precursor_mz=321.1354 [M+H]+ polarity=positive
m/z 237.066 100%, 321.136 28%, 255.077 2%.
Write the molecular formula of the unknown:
C18H16N4O2
Putative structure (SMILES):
N#CCCCNC(=O)c1cc(-c2ccco2)nn1-c1ccccc1
MS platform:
Bruker timsTOF Pro 2
Which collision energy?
20 eV
CCS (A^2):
174.0
